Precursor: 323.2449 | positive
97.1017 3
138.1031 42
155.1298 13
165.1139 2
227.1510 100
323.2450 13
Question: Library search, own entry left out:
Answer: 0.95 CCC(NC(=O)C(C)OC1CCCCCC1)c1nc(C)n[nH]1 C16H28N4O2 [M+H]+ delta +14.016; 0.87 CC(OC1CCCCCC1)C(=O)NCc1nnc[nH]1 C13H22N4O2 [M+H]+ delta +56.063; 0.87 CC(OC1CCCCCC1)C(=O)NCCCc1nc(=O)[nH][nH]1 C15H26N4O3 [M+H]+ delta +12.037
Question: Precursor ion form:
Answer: [M+H]+
Question: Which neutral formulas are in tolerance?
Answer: C10H30N10S (+0.2 ppm), C17H30N4O2 (+2.3 ppm), C10H27FN10O (+7.1 ppm); 11 CHNOPSFCl formulas within 10 ppm
Question: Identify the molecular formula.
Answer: C17H30N4O2
Question: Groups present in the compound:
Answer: amide
Question: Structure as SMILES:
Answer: Cc1nnc(C(NC(=O)C(C)OC2CCCCCC2)C(C)C)[nH]1
Question: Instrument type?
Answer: Bruker timsTOF Pro 2
Question: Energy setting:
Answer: 20 eV
Question: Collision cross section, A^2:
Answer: 186.4
